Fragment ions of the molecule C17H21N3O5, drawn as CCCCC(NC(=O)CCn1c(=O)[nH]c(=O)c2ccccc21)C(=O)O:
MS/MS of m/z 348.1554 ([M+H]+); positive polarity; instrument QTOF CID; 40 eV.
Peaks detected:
86.097/4 (C5H12N+)
132.045/100 (C8H6NO+)
146.024/2 (C8H4NO2+)
163.051/44 (C8H7N2O2+)
175.051/57 (C9H7N2O2+)
189.066/5 (C10H9N2O2+)
217.062/19 (C11H9N2O3+)
Collision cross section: 186.3
